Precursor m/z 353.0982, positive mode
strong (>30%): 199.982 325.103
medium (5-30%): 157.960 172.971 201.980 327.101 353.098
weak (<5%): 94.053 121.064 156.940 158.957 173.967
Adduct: [M+H]+
Neutral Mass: 352.0899
Formula: C15H21BrN4O
Smiles: O=C1NCCN(c2ncc(Br)cn2)C1CC1CCCCC1
Instrument: Bruker timsTOF Pro 2
Collision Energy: stepped 20/40/60 eV
Ccs: 178.3
